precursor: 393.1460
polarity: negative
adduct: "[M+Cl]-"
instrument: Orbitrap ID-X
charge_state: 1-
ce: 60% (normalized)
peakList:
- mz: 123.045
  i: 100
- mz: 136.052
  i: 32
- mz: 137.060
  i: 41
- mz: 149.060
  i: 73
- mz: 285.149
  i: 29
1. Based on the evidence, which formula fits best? C21H26O5
2. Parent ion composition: C21H26ClO5-
3. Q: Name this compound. prednisone
4. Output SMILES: CC12C=CC(=O)C=C1CCC1C2C(=O)CC2(C)C1CCC2(O)C(=O)CO
